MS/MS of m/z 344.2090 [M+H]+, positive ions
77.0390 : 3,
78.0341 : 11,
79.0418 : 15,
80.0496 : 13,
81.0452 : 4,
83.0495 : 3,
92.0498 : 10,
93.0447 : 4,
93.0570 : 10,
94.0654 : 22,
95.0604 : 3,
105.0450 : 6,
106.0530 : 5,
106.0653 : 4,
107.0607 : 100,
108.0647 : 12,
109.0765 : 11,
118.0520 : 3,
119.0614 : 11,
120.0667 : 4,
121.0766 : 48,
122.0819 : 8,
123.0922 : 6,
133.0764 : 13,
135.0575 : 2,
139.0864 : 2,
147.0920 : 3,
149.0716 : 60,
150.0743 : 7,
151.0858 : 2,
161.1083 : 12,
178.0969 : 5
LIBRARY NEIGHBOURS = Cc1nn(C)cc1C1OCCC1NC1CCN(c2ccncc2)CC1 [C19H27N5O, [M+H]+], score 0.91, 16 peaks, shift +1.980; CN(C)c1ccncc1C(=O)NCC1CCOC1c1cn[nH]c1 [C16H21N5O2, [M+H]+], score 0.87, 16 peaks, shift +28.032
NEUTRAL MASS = 343.2008
FORMULA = C18H25N5O2
FRAGMENTS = 149.0716 C8H9N2O+; 121.0766 C7H9N2+; 107.0607 C6H7N2+
SMILES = C1CC(CNC(=O)c2cnccc2N(C)C)C(c2cnn(CC)c2)O1
INSTRUMENT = Bruker timsTOF Pro 2
COLLISION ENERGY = 60 eV
CCS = 181.9
